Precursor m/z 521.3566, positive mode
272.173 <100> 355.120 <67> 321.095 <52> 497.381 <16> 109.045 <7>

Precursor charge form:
[2M+Na]+
Neutral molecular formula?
C14H23N3O
What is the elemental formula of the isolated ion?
C28H46N6NaO2+
Which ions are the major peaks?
272.173 C14H23N3NaO+
MS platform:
Bruker timsTOF Pro 2
Energy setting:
stepped 20/40/60 eV
CCS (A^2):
224.3
